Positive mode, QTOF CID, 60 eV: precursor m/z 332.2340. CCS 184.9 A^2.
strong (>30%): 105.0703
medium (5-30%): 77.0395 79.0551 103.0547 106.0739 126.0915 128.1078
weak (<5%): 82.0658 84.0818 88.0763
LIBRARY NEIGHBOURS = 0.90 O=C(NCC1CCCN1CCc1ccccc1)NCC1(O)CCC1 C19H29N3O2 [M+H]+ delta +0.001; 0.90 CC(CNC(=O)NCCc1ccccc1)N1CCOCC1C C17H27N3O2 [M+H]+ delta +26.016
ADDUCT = [M+H]+
CANDIDATE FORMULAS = C19H29N3O2 (+2.3 ppm), C17H34NO3P (-2.7 ppm), C12H26FN9O (+6.9 ppm), C16H30F5N (-9.4 ppm), C17H28F3N3 (+9.6 ppm); 14 CHNOPSFCl formulas within 10 ppm
FORMULA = C19H29N3O2
DIAGNOSTIC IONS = 84.0818 = tetrahydropyridinium (piperidine type); 77.0395 = phenyl
SMILES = CCC(NC(=O)N1CCC2OCCN(C)C2C1)c1ccc(C)cc1
NAME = 4-methyl-N-[1-(4-methylphenyl)propyl]-octahydro-2H-pyrido[4,3-b][1,4]oxazine-6-carboxamide
